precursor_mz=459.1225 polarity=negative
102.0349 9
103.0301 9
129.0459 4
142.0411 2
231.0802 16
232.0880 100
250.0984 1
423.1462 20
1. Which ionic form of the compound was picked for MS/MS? [M+Cl]-
2. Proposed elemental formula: C25H20N4O3
3. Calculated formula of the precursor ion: C25H20ClN4O3-
4. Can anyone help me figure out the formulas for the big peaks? 423.1462 C25H19N4O3-; 232.0880 C15H10N3-; 102.0349 C7H4N-
5. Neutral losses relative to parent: ClH (hydrogen chloride) to 423.1462
6. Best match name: ETHYL 3-[2-PHENYL-4-(PYRIDIN-4-YL)PYRIMIDINE-5-AMIDO]BENZOATE
7. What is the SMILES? CCOC(=O)c1cccc(NC(=O)c2cnc(-c3ccccc3)nc2-c2ccncc2)c1
8. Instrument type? Orbitrap ID-X, MSn scans merged into one pseudo-MS2
9. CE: stepped or merged NCE 15/20/40/60
